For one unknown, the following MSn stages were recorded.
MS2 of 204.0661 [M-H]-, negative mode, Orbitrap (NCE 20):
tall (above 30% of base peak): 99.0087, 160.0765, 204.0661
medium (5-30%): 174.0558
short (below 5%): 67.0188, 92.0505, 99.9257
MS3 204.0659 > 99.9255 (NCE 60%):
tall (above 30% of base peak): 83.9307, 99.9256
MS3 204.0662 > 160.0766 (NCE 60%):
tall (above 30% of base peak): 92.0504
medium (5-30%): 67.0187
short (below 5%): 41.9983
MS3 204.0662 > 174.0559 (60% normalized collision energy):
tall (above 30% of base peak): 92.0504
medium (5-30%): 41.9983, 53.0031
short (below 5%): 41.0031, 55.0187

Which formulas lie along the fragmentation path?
C11H10NO3- -(CO2)-> C10H10NO-
C11H10NO3- -(CH2O)-> C10H8NO2-
Deduce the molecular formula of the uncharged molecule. C11H11NO3
Molecular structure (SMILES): O=C(O)C1CC(=O)N(c2ccccc2)C1
Best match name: 5-oxo-1-phenylpyrrolidine-3-carboxylic acid
